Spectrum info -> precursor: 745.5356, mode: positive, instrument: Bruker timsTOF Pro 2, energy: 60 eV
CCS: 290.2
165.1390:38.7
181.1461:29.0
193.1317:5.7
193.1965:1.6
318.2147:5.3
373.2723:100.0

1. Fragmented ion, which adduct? [2M+H]+
2. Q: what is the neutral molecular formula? C20H32N6O
3. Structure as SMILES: CCc1nc(C2CCN(C(=O)Cc3c(C)nn(CC(C)C)c3C)CC2)n[nH]1
